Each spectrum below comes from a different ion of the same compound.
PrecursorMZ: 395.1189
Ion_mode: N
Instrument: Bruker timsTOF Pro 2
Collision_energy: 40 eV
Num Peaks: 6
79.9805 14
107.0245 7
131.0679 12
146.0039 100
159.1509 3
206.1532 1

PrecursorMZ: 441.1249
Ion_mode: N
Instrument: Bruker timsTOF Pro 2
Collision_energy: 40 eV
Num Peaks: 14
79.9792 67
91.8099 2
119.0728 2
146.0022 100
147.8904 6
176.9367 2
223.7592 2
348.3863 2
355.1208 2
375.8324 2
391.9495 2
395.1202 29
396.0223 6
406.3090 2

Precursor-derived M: 396.1262 from 395.1189 as [M-H]-; 396.1267 from 441.1249 as [M+HCOO]-.
formula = C20H20N4O3S
fragments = from the [M-H]- precursor, 146.0039 C3H4N3O2S-, 107.0245 C5H3N2O-, 79.9805 H2NO2S-
smiles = NS(=O)(=O)c1cnn(CC(=O)N2CCc3ccccc3C2c2ccccc2)c1
